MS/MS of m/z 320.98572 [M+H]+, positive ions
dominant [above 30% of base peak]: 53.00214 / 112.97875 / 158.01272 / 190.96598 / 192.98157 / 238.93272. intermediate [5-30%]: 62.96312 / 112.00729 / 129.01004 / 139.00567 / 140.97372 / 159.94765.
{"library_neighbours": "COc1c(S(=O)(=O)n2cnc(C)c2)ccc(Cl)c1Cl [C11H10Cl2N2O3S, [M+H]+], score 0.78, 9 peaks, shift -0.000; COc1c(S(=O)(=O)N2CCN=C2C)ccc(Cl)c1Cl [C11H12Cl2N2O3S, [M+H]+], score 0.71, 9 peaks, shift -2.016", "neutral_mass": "319.9789", "candidate_formulas": "C11H10Cl2N2O3S (-1.5 ppm), C8H4F4O9 (-2.2 ppm), C10H2ClFN8S (-3.5 ppm); 42 CHNOPSFCl formulas within 5 ppm", "formula": "C11H10Cl2N2O3S", "fragments": "238.93272 C7H5Cl2O3S+; 159.94765 C6H2Cl2O+", "smiles": "COc1cc(Cl)c(S(=O)(=O)n2ccc(C)n2)cc1Cl", "name": "1-(2,5-dichloro-4-methoxybenzenesulfonyl)-3-methyl-1H-pyrazole", "instrument": "Orbitrap ID-X, MSn scans merged into one pseudo-MS2", "collision_energy": "stepped or merged NCE 20/30/40/60"}
